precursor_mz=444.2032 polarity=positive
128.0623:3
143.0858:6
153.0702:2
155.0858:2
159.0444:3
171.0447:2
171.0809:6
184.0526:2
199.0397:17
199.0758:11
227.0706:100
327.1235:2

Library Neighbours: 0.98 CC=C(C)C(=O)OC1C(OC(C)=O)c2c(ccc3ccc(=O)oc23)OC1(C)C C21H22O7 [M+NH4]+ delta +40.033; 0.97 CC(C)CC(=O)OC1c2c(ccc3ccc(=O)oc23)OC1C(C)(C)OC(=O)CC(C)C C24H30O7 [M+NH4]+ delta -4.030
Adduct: [M+NH4]+
Neutral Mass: 426.1679
Formula: C24H26O7
Rdbe: 12
Class: Furanocoumarins
Groups: ester; benzene ring
Name: 3'-Angeloyloxy-4'-senecioyloxy-2',3'-dihydrooroselol
Smiles: c1cc2c(c3oc(=O)ccc13)C(OC(=O)C(C)=CC)C(C(C)(C)OC(=O)C=C(C)C)O2
Instrument: Orbitrap ID-X
Collision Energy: stepped or merged NCE 15/20/60
